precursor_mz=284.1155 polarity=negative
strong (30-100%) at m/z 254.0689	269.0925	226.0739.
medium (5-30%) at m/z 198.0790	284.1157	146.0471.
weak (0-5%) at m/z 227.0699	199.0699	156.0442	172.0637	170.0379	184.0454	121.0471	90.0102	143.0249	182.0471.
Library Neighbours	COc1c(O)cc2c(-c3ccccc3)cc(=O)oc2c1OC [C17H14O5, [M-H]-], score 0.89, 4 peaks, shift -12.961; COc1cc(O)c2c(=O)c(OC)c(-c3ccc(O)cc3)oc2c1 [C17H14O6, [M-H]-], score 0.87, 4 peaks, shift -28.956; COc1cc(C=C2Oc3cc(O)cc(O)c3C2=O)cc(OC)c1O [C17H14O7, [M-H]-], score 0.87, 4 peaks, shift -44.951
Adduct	[M-H]-
Neutral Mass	285.1226
Formula	C14H15N5O2
Fragments	269.0925 C13H11N5O2-; 254.0689 C12H8N5O2-; 226.0739 C11H8N5O-; 146.0471 C6H4N5-
Groups	methoxy, aniline nitrogen, benzene ring, pyrazole, pyrimidine
Name	N-(3,4-dimethoxyphenyl)-1-methyl-1H-pyrazolo[3,4-d]pyrimidin-4-amine
Smiles	COc1ccc(Nc2ncnc3c2cnn3C)cc1OC
Instrument	Bruker timsTOF Pro 2
Collision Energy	stepped 20/40/60 eV
Ccs	169.4
